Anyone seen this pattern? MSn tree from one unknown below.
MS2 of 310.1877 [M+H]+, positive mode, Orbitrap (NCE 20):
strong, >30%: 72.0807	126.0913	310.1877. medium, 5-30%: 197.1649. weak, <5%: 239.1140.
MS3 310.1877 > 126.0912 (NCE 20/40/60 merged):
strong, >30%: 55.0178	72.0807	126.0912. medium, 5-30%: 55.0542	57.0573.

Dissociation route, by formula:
C14H24N5O3+ -(C7H12N4O2)-> C7H12NO+
- State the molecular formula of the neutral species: C14H23N5O3
- What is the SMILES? CC(C)(CNC(=O)CCn1cc([N+](=O)[O-])cn1)N1CCCC1
